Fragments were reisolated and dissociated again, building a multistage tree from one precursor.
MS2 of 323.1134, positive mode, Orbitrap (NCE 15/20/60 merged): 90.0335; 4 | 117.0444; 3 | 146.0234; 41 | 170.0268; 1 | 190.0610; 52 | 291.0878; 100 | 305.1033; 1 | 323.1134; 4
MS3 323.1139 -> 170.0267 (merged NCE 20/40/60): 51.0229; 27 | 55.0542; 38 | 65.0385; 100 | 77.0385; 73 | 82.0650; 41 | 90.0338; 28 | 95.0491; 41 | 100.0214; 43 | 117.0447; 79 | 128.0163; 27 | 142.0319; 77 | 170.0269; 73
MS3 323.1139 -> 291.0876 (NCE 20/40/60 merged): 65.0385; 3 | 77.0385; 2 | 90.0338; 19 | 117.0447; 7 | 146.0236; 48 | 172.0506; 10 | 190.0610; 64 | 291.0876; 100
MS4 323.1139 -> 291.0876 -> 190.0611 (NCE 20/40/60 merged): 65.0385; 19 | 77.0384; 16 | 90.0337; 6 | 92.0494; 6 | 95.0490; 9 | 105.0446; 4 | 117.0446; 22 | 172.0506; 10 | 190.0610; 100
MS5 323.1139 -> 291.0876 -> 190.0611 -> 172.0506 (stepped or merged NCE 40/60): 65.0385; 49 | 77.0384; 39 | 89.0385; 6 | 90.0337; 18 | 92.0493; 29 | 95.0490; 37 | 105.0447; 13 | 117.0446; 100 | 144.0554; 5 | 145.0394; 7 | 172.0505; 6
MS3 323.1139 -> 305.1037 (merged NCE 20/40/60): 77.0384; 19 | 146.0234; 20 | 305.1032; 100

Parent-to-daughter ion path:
C17H15N4O3+ -(CH4O)-> C16H11N4O2+
C17H15N4O3+ -(H2O)-> C17H13N4O2+
Ionization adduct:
[M+H]+
Formula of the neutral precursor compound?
C17H14N4O3
Which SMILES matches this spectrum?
COC(=O)c1ccccc1NC(=O)c1ncn(-c2ccccc2)n1
Name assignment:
methyl 2-{[(1-phenyl-1H-1,2,4-triazol-3-yl)carbonyl]amino}benzoate
